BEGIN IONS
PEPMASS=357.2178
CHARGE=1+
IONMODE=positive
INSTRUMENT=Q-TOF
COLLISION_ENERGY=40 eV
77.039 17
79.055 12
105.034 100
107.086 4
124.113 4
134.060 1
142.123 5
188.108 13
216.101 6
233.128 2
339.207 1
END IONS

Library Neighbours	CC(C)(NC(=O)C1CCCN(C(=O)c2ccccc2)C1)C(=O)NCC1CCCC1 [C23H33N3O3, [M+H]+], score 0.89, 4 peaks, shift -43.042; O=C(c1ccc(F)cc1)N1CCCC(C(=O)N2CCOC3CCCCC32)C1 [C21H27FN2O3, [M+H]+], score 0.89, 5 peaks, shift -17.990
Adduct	[M+H]+
Candidate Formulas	C21H28N2O3 (+1.5 ppm), C19H33O4P (-3.2 ppm), C11H29FN8O2S (-3.6 ppm), C21H31ClF2 (+6.4 ppm); 42 CHNOPSFCl formulas within 10 ppm
Formula	C21H28N2O3
Fragments	216.101 C13H14NO2+, 188.108 C12H14NO+, 142.123 C8H16NO+, 124.113 C8H14N+, 107.086 C8H11+, 105.034 C7H5O+, 79.055 C6H7+, 77.039 C6H5+
Groups	amide; alcohol; benzene ring; piperidine; pyrrolidine
Smiles	O=C(c1ccccc1)N1CCC(C(=O)N2CCC(O)C23CCCC3)CC1
